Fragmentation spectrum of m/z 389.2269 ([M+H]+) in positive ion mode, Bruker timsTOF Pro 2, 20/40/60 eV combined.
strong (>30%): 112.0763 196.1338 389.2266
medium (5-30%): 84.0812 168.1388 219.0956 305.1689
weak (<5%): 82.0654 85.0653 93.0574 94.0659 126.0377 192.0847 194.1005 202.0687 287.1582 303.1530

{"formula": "C22H32N2O2S", "smiles": "CC(C)(C)C(=O)N1CCC(C(=O)Nc2ccccc2SC2CCCC2)CC1", "name": "N-[2-(cyclopentylsulfanyl)phenyl]-1-(2,2-dimethylpropanoyl)piperidine-4-carboxamide"}
